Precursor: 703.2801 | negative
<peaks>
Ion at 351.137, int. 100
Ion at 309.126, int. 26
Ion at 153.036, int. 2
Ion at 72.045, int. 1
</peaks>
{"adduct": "[2M-H]-", "formula": "C17H21FN2O5", "smiles": "CC(=O)N(CC(=O)O)CC1CN(C(=O)c2cccc(F)c2C)CCO1", "instrument": "Bruker timsTOF Pro 2", "collision_energy": "40 eV", "ccs": "251.7"}
